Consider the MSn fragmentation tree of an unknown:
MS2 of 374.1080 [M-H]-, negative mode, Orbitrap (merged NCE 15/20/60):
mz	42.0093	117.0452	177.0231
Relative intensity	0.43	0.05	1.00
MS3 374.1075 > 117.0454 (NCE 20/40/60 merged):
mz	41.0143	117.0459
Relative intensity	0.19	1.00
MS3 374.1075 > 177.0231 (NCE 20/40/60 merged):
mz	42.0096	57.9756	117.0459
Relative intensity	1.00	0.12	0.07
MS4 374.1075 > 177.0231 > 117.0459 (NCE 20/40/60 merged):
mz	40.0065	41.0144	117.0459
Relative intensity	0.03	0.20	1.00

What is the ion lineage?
C20H16N5OS- -(C13H11NO)-> C7H5N4S- -(N2S)-> C7H5N2-
- Chemical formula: C20H17N5OS
- What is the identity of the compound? N-(naphthalen-1-yl)-3-[(1-phenyl-1H-tetrazol-5-yl)sulfanyl]propanamide
- Proposed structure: n1nnc(SCCC(=O)Nc2cccc3ccccc23)n1-c1ccccc1
